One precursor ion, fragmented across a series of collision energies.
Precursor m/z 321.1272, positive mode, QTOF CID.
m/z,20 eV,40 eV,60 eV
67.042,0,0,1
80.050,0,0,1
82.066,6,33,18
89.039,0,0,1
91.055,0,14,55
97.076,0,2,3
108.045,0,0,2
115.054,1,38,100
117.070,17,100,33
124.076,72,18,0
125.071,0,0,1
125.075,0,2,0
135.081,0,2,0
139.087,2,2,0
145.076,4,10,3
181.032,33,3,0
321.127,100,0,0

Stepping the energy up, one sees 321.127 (C16H21N2O3S+) lose its lead to 115.054 (C9H7+).
1. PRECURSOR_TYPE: [M+H]+
2. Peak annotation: 181.032 C9H9O2S+; 124.076 C7H10NO+; 117.070 C9H9+; 115.054 C9H7+; 91.055 C7H7+; 82.066 C5H8N+
3. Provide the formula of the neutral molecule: C16H20N2O3S
4. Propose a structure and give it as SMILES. Cc1noc(C)c1CCNS(=O)(=O)c1ccc2c(c1)CCC2
5. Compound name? N-[2-(3,5-dimethyl-1,2-oxazol-4-yl)ethyl]-2,3-dihydro-1H-indene-5-sulfonamide
